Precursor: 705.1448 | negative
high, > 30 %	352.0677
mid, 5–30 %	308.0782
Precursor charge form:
[2M-H]-
Which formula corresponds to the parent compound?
C16H19NO4S2
What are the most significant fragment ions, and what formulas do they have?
352.0677 C16H18NO4S2-; 308.0782 C15H18NO2S2-
Structure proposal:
Cc1cc(S(=O)(=O)N2CC3C4C=CC(CC4)C3C2)sc1C(=O)O
Instrument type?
Bruker timsTOF Pro 2
Energy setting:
20 eV
CCS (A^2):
250.5
